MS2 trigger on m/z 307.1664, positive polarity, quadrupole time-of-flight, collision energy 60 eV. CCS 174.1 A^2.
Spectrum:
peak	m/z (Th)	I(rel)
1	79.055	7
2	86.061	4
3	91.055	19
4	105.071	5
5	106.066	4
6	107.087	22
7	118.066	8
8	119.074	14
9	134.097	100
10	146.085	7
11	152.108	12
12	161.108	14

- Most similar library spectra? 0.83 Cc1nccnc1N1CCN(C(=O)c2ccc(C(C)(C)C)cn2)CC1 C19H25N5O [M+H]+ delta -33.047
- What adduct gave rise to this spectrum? [M+H]+
- From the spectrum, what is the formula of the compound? C16H22N2O4
- What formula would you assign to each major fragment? 161.108 C10H13N2+; 146.085 C9H10N2+; 134.097 C9H12N+; 119.074 C8H9N+; 118.066 C8H8N+; 105.071 C8H9+; 86.061 C4H8NO+
- What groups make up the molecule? carboxylic acid, amide, pyridine, morpholine
- Tentative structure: CC(C)(C)c1ccc(C(=O)N2CCOCC2CC(=O)O)nc1
- Substance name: 2-[4-(5-tert-butylpyridine-2-carbonyl)morpholin-3-yl]acetic acid
